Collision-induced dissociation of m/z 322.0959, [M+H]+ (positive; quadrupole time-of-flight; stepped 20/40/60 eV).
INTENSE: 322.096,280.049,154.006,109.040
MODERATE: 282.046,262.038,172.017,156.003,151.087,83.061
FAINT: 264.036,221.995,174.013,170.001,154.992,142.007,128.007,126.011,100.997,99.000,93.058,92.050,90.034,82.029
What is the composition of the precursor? C15H17ClN3O3+. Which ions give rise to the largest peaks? 280.049 C12H11ClN3O3+, 262.038 C12H9ClN3O2+, 172.017 C7H7ClNO2+, 154.006 C7H5ClNO+, 151.087 C8H11N2O+, 109.040 C5H5N2O+, 93.058 C6H7N+, 83.061 C4H7N2+. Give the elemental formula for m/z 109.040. C5H5N2O+. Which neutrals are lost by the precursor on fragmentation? C3H6 (propene) to 280.049. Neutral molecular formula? C15H16ClN3O3. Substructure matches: carboxylic acid, amide, benzene ring, pyrazole, aryl chloride. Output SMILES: Cc1c(C(=O)Nc2ccc(C(=O)O)c(Cl)c2)cnn1C(C)C.
